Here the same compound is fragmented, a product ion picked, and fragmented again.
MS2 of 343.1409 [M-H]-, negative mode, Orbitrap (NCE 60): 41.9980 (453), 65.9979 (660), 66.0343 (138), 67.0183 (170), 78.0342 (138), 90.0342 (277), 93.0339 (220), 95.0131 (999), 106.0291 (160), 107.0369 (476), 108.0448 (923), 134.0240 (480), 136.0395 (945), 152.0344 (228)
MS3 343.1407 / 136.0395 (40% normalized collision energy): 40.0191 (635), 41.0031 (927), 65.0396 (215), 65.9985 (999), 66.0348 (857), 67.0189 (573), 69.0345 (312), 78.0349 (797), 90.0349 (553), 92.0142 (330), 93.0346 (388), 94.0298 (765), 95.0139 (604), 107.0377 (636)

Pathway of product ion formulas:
C17H19N4O4-, minus C10H13N3O2 gives C7H6NO2-
Empirical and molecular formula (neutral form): C17H20N4O4
Putative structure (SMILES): Cc1noc(C2(NC(=O)Nc3ccc4c(c3)OCO4)CCCCC2)n1
